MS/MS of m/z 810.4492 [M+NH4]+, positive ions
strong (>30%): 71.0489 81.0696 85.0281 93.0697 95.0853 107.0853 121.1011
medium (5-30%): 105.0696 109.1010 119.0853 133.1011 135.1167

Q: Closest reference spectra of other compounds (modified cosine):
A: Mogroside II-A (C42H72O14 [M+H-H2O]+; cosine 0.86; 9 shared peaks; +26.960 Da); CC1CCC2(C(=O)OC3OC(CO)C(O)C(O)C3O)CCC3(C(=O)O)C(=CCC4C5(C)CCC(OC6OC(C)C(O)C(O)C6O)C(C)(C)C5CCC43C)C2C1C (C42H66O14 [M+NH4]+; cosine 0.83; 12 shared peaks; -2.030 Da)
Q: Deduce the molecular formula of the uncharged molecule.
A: C38H64O17
Q: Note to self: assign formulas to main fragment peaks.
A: 85.0281 C4H5O2+, 81.0696 C6H9+, 71.0489 C4H7O+
Q: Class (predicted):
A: Lipids and lipid-like molecules > Prenol lipids > Terpene glycosides
Q: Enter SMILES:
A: CC1OC(OC2C(CO)OC(OC3CCC4(C)C5CCC(C)(C(CO)OC6OC(CO)C(O)C(O)C6O)CC5=CCC4C3(C)C)C(O)C2O)C(O)C(O)C1O
Q: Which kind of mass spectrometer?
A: Orbitrap ID-X
Q: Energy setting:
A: 60% (normalized)
